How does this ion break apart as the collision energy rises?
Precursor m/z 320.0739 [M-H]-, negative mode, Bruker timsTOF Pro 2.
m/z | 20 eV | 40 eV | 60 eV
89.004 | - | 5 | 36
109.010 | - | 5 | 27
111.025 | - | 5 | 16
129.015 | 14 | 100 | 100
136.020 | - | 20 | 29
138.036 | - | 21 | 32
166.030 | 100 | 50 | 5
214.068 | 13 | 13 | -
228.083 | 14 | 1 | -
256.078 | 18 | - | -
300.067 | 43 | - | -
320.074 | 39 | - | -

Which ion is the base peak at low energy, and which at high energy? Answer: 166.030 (C8H5FNO2-) and 129.015 (C6H3F2O-), respectively.
Which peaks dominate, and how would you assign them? 300.067 C16H11FNO4-, 256.078 C15H11FNO2-, 228.083 C14H11FNO-, 166.030 C8H5FNO2-, 138.036 C7H5FNO-, 136.020 C7H3FNO-, 129.015 C6H3F2O-, 111.025 C6H4FO-. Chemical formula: C16H13F2NO4. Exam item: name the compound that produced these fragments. 3-{[2-(2,4-difluorophenoxy)acetamido]methyl}benzoic acid. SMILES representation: c1cc(CNC(=O)COc2ccc(F)cc2F)cc(C(=O)O)c1.
